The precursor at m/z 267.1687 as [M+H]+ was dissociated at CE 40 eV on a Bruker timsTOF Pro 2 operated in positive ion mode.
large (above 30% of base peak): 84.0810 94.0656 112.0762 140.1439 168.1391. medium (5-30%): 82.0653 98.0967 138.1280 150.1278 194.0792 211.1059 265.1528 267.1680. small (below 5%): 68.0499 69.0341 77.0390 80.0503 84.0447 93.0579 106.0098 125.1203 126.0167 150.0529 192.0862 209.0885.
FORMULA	C12H21F3N2O
SMILES	C(C(C)C)N1CCC(C(=O)NCC(F)(F)F)CC1
NAME	1-(2-methylpropyl)-N-(2,2,2-trifluoroethyl)piperidine-4-carboxamide
